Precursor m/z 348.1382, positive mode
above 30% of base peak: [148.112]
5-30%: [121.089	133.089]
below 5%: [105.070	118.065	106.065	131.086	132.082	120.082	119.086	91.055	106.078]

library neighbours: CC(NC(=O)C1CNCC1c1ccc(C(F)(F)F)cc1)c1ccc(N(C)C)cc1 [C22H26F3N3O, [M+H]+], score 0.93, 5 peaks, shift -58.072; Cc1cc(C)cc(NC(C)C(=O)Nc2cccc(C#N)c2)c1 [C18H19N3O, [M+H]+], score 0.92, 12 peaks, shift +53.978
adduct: [M+H]+
formula: C17H21N3O3S
groups: amide, aniline nitrogen, sulfonamide, benzene ring
smiles: Cc1ccc(C)c(NC(C)C(=O)Nc2cccc(S(N)(=O)=O)c2)c1
instrument: Bruker timsTOF Pro 2
collision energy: 40 eV
ccs: 179.3
